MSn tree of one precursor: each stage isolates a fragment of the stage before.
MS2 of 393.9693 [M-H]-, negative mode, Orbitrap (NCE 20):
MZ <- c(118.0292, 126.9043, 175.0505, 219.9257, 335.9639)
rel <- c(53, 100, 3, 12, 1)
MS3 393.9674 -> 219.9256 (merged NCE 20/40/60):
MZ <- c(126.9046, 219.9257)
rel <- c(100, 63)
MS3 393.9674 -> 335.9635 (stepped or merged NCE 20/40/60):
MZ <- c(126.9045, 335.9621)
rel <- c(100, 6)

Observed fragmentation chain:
C14H9IN3O3- -(C9H6N2O2)-> C5H3INO-
formula	C14H10IN3O3
smiles	O=C(COc1ccccc1C#N)NN=Cc1ccc(I)o1
name	2-(2-cyanophenoxy)-N'-[(5-iodo-2-furyl)methylene]acetohydrazide
